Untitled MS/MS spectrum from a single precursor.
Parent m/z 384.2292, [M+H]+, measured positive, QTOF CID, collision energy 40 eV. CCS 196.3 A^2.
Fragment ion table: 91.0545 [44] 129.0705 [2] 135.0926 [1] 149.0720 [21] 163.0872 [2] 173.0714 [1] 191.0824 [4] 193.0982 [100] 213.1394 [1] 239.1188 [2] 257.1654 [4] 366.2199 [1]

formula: C22H29N3O3
smiles: O1C(C)Cc2c(C(=O)N(Cc3ccccc3)CC3(CO)CC3)nn(C)c2C1C
